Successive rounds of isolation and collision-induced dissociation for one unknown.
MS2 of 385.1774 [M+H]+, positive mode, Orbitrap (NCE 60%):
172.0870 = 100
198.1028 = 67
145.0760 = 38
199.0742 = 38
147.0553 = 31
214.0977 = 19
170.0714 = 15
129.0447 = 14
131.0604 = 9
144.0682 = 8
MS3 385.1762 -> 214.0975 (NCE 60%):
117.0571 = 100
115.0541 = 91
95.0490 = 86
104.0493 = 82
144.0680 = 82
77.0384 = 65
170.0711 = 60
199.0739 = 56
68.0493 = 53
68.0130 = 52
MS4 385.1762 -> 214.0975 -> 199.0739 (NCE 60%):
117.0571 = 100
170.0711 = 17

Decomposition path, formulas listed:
C22H21N6O+ -(C10H9N3)-> C12H12N3O+ -(CH3)-> C11H9N3O+
FORMULA	C22H20N6O
SMILES	O=c1cc(N2CCN(c3cnc4ccccc4n3)CC2)c(-c2ccccc2)n[nH]1
